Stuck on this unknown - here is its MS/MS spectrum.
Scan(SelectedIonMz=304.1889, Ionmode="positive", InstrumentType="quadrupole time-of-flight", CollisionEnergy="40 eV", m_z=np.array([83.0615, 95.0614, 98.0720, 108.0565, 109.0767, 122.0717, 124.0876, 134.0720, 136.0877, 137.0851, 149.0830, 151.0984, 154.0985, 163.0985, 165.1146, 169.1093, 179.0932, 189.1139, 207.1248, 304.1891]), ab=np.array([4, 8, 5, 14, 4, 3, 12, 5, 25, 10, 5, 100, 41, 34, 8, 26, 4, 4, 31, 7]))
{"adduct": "[M+H]+", "neutral_mass": "303.1808", "precursor_ion": "C14H22N7O+", "formula": "C14H21N7O", "rdbe": "8", "groups": "aniline nitrogen, morpholine, pyrimidine", "smiles": "Cc1cc(N2CCOC(Cn3nc(C)nc3C)C2)nc(N)n1"}
